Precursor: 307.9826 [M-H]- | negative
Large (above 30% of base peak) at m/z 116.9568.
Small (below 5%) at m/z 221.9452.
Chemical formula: C10H12ClNO4S2. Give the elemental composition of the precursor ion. C10H11ClNO4S2-. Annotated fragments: 116.9568 C4H2ClS-. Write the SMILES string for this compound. O=C(O)CN(C1CCC1)S(=O)(=O)c1sccc1Cl. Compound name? 2-(N-cyclobutyl-3-chlorothiophene-2-sulfonamido)acetic acid. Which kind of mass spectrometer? Bruker timsTOF Pro 2. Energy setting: 40 eV. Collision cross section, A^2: 160.1.
